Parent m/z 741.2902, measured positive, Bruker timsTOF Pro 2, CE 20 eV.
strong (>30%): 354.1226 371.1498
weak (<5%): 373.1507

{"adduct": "[2M+H]+", "neutral_mass": "370.1417", "formula": "C17H18F4N4O", "groups": "lactam, secondary amine, benzene ring, pyrazole, trifluoromethyl, aryl fluoride", "smiles": "Cn1cc(C2NC(=O)CCC2NCc2cc(C(F)(F)F)ccc2F)cn1"}
